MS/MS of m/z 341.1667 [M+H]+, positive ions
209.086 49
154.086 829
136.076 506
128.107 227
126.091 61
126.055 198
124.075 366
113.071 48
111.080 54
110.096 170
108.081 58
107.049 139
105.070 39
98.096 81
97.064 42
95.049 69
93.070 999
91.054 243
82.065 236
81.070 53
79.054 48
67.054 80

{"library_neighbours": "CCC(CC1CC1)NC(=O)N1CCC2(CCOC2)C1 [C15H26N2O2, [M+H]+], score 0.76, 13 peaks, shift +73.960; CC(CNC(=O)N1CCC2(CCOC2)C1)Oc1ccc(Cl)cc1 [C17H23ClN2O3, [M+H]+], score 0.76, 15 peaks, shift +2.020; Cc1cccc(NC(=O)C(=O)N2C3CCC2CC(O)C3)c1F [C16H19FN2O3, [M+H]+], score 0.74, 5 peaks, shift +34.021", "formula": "C17H22F2N2O3", "smiles": "CC(COc1ccc(F)cc1F)NC(=O)N1CCC2(CCO2)CC1", "instrument": "Orbitrap ID-X", "collision_energy": "NCE 30"}
